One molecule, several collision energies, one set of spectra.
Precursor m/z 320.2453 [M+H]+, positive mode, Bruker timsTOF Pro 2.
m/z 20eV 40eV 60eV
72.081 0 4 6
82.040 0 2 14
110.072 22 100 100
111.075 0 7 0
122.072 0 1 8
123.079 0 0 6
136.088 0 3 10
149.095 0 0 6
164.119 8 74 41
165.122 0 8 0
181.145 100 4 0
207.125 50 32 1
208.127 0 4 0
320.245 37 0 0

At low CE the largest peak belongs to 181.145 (C9H17N4+); by high CE, 110.072 (C5H8N3+) is largest.
Which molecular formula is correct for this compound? C17H29N5O. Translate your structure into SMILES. CCC1(CNC(=O)NC(c2nnc3n2CCC3)C(C)C)CCC1.
